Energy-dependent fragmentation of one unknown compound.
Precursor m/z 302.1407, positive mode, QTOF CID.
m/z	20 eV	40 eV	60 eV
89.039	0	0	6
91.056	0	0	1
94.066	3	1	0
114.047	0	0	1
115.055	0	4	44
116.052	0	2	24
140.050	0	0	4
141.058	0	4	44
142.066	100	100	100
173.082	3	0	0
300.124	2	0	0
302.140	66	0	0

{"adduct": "[M+H]+", "fragments": "142.066 C10H8N+, 141.058 C10H7N+", "formula": "C18H15N5", "smiles": "c1cc(NCc2cccc3cccnc23)cc(-c2nnc[nH]2)c1", "name": "N-[(quinolin-8-yl)methyl]-3-(4H-1,2,4-triazol-3-yl)aniline"}
